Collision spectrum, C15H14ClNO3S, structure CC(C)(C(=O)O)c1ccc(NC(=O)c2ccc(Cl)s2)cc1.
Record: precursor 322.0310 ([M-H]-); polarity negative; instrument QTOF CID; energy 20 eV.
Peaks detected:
116.957 29
160.077 60
242.064 5
278.042 100
322.031 12
Collision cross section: 177.0
